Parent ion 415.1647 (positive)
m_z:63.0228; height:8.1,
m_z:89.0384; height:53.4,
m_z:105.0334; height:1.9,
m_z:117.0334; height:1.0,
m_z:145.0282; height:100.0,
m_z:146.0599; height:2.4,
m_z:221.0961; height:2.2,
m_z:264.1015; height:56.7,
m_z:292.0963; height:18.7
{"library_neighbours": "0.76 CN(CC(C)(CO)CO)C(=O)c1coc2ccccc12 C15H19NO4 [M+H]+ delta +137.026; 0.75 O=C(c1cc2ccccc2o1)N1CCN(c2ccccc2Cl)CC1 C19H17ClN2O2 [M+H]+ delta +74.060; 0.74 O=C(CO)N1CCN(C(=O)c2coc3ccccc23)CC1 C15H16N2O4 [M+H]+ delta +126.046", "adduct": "[M+H]+", "neutral_mass": "414.1580", "formula": "C25H22N2O4", "precursor_ion": "C25H23N2O4+", "fragments": "264.1015 C17H14NO2+; 145.0282 C9H5O2+; 89.0384 C7H5+", "rdbe": "16", "groups": "amide, methoxy, benzene ring, furan", "smiles": "COc1cccc(NC(=O)C(Cc2ccccc2)NC(=O)c2cc3ccccc3o2)c1", "name": "EiM08-08779", "instrument": "Orbitrap ID-X, MSn scans merged into one pseudo-MS2", "collision_energy": "NCE 15/20/40/60 merged"}
